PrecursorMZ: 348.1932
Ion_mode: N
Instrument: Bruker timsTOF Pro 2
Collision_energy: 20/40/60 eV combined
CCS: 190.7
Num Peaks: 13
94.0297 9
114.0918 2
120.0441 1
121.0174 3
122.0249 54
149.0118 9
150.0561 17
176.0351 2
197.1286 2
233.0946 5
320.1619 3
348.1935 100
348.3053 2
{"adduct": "[M-H]-", "formula": "C18H27N3O4", "groups": "amide, tertiary amine, benzene ring", "smiles": "c12ccc(NC(=O)C(C)N(C)CC(=O)NC(C)(C)C)cc1OCCO2"}
